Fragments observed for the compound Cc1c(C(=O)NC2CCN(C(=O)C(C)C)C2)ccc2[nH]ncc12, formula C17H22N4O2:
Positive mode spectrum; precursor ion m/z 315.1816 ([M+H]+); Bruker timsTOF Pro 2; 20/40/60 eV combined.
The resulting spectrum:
77.039(8) C6H5+, 103.054(3),
104.050(3) C7H6N+, 131.061(30) C8H7N2+,
159.056(100) C9H7N2O+, 315.181(7) C17H23N4O2+
